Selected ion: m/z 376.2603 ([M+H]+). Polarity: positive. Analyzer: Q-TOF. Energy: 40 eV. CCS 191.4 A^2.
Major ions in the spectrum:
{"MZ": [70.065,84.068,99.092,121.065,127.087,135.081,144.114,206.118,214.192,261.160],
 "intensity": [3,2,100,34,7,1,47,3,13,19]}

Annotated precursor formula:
C21H34N3O3+
Write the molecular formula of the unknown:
C21H33N3O3
Structure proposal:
CCC(C)(C)NC(=O)CN1CCN(C(=O)CCc2ccc(OC)cc2)CC1
